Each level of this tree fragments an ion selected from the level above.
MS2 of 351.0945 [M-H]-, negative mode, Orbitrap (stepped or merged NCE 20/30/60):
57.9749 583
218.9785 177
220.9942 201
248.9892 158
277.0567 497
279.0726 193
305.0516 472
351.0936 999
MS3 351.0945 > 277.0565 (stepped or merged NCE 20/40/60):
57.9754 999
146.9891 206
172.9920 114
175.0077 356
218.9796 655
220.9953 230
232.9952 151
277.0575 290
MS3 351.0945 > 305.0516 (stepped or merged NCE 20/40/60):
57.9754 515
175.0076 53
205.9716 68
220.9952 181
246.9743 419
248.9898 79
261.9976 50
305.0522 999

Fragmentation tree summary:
C15H19N4O2S2- -(C2H6O)-> C13H13N4OS2-
- Molecular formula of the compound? C15H20N4O2S2
- Elucidated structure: CCCCN1CNc2c(C(=O)OCC)sc3nc(SC)nc1c23
- What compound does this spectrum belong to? ethyl 5-butyl-7-(methylsulfanyl)-4,5-dihydro-3H-1-thia-3,5,6,8-tetraazaacenaphthylene-2-carboxylate
